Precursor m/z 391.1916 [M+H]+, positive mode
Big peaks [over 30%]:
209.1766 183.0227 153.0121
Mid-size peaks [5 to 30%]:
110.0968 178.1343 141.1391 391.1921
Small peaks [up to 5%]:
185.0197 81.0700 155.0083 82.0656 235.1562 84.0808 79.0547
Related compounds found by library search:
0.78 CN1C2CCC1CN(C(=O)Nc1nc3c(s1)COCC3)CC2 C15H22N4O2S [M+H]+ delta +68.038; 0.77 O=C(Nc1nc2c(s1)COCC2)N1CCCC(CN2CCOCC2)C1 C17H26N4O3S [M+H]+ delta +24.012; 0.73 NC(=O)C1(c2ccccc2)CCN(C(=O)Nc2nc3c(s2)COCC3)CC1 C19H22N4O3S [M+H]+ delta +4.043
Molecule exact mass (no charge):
390.1838
Candidate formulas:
C18H26N6O2S (+1.4 ppm), C14H26N6O7 (-5.1 ppm), C13H32FN4O4PS (-5.8 ppm), C16H33F2O4PS (+9.7 ppm); 100 CHNOPSFCl formulas within 10 ppm
What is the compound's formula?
C18H26N6O2S
What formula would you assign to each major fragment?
209.1766 C11H21N4+, 178.1343 C10H16N3+, 153.0121 C6H5N2OS+, 141.1391 C8H17N2+, 110.0968 C7H12N+
SMILES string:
N(C)(C(=O)Nc1nc2c(s1)COCC2)C1CCN(CCn2cccn2)CC1
Molecule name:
1-methyl-3-{4H,6H,7H-pyrano[4,3-d][1,3]thiazol-2-yl}-1-{1-[2-(1H-pyrazol-1-yl)ethyl]piperidin-4-yl}urea
Which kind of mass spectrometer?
Bruker timsTOF Pro 2
Collision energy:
20/40/60 eV combined
Collision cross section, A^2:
194.1
